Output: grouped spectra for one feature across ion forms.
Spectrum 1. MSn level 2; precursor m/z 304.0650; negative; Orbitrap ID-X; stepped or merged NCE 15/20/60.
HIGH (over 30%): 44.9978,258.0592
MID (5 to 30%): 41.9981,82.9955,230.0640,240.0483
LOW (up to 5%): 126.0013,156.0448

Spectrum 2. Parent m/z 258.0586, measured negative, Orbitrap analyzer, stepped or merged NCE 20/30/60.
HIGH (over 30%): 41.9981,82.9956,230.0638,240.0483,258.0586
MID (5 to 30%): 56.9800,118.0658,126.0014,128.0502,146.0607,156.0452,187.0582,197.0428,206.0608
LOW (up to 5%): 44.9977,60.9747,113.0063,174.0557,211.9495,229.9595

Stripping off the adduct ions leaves 259.0668 from 304.0650 as [M+HCOO]-, 259.0659 from 258.0586 as [M-H]-.
FORMULA: C14H13NO2S
FRAGMENTS: from the [M+HCOO]- precursor, 258.0592 C14H12NO2S-, 240.0483 C14H10NOS-, 230.0640 C13H12NOS-, 82.9955 C4H3S-, 41.9981 CNO-
SMILES: s1ccc(C(=O)NC2c3ccccc3CC2O)c1
